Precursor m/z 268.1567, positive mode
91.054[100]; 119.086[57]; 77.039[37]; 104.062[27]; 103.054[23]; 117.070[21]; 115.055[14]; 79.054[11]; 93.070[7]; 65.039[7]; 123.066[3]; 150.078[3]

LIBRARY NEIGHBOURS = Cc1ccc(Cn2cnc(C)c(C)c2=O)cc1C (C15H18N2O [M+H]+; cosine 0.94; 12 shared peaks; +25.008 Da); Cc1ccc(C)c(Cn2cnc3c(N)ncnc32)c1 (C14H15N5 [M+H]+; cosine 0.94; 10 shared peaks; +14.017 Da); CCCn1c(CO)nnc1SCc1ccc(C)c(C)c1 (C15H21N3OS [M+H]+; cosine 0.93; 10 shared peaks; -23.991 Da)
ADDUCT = [M+H]+
CANDIDATE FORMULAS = C15H17N5 (+3.8 ppm), C11H23ClFN3O (-7.3 ppm), C12H23F2NOS (+9.7 ppm); 14 CHNOPSFCl formulas within 10 ppm
FORMULA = C15H17N5
DIAGNOSTIC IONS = 91.054 = benzyl/tropylium; 77.039 = phenyl
NAME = N-[(2,5-dimethylphenyl)methyl]-N-methyl-1H-pyrazolo[3,4-d]pyrimidin-4-amine
SMILES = c1cc(C)c(CN(C)c2ncnc3[nH]ncc23)cc1C
INSTRUMENT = Bruker timsTOF Pro 2
COLLISION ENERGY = 60 eV
CCS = 163.2
